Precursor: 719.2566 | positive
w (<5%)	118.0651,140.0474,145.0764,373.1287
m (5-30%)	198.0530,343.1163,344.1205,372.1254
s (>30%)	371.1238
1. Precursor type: [2M+Na]+
2. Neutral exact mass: 348.1335
3. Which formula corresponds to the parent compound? C18H16N6O2
4. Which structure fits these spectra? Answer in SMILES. COc1ccc(-c2nc(Cn3nnc(-c4ccc(C)cc4)n3)no2)cc1
5. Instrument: Bruker timsTOF Pro 2
6. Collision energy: 20/40/60 eV combined
7. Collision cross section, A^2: 263.6
